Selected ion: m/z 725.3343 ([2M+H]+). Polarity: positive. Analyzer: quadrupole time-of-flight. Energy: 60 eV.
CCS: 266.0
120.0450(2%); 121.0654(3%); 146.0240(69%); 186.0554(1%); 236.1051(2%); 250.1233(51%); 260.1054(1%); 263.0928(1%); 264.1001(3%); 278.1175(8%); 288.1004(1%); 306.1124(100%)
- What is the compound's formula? C22H22N2O3
- Can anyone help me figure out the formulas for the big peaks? 306.1124 C19H16NO3+, 278.1175 C18H16NO2+, 250.1233 C17H16NO+, 146.0240 C8H4NO2+
- Proposed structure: Cc1ccc2c(CC(=O)Nc3cccc(C(=O)NC4CC4)c3)coc2c1C
